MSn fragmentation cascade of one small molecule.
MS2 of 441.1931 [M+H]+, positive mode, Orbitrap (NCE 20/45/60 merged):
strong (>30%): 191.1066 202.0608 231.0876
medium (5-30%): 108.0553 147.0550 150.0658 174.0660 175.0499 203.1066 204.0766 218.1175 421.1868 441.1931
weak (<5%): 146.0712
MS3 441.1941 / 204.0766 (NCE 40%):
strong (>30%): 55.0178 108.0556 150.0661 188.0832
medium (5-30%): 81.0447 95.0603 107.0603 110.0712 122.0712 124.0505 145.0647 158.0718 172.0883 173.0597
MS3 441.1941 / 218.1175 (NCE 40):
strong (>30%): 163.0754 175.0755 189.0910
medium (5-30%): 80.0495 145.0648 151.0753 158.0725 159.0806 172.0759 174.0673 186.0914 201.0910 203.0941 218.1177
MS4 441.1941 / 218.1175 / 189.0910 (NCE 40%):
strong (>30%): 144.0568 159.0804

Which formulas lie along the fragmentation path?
C23H26FN4O4+, minus C13H16FNO2 gives C10H10N3O2+
C23H26FN4O4+, minus C10H10FN3O2 gives C13H16NO2+, minus CH3N gives C12H13O2+
Formula: C23H25FN4O4
Smiles: COc1cc(OC)cc(C2(F)CCN(C(=O)c3ccc(=O)n(-c4cnn(C)c4)c3)CC2)c1
